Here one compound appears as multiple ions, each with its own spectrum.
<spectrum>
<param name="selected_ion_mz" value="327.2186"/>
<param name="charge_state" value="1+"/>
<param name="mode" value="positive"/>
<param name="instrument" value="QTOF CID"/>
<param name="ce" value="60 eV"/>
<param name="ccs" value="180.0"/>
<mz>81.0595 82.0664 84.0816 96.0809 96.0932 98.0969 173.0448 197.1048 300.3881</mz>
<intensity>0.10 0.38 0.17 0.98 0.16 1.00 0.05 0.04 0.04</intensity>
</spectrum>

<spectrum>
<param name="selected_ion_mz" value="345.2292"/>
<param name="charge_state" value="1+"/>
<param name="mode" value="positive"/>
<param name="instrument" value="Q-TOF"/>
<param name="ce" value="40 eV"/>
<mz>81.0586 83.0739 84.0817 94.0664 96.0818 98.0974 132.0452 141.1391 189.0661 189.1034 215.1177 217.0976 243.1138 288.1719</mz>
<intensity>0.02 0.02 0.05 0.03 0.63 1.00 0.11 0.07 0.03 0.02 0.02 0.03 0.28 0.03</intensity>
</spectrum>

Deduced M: 344.2219 from 327.2186 as [M+H-H2O]+, 344.2219 from 345.2292 as [M+H]+.
Q: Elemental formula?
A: C19H28N4O2
Q: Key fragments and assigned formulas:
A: from the [M+H-H2O]+ precursor, 98.0969 C6H12N+; 96.0932 C7H12+; 96.0809 C6H10N+; 84.0816 C5H10N+; 82.0664 C5H8N+
Q: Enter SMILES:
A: c1ccc(NC(=O)CN2CCC(CN(C)C)C2)c(C(=O)NC2CC2)c1
